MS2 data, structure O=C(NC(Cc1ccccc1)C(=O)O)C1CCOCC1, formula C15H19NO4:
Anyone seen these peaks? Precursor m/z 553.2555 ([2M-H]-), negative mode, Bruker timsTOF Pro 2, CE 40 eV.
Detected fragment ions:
128.072 [0.03] (C6H10NO2-)
140.072 [0.05] (C7H10NO2-)
164.071 [0.12] (C9H10NO2-)
276.125 [1.00] (C15H18NO4-)
